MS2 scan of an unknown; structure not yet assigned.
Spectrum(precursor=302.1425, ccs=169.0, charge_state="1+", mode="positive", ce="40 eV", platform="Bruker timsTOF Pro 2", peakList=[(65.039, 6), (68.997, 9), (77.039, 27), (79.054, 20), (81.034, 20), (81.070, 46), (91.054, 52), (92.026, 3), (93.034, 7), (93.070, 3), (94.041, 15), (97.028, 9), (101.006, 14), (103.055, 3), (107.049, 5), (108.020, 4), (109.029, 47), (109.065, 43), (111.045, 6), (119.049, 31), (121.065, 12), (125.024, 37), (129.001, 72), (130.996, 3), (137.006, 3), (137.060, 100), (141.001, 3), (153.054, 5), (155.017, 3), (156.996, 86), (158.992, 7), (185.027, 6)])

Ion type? [M+H]+. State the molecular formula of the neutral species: C14H23NO4S. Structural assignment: CCOc1ccc(OCC)c(S(=O)(=O)NCC(C)C)c1. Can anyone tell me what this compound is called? 2,5-diethoxy-N-(2-methylpropyl)benzene-1-sulfonamide.
